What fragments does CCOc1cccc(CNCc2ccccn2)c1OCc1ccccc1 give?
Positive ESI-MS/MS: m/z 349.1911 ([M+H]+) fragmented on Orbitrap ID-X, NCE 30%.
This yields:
large	195.0804 [C14H11O+] / 167.0854 [C13H11+] / 91.0538 [C7H7+]
medium	241.1225 [C16H17O2+] / 213.0911 [C14H13O2+] / 199.1231 [C13H15N2+] / 185.0959 [C13H13O+] / 166.0860 [C9H12NO2+] / 121.0758 [C7H9N2+] / 109.0757 [C6H9N2+] / 107.0490 [C7H7O+] / 105.0696 [C8H9+] / 57.0332
